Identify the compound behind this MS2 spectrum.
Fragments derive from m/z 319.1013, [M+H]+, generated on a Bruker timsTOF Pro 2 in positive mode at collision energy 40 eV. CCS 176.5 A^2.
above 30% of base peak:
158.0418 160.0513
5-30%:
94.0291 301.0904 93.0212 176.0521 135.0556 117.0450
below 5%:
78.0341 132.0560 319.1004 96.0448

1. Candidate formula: C15H12F2N4O2
2. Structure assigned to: 6-(2,2-difluoroethoxy)-N-(1H-indazol-7-yl)pyridine-2-carboxamide
3. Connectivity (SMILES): O=C(Nc1cccc2cn[nH]c12)c1cccc(OCC(F)F)n1
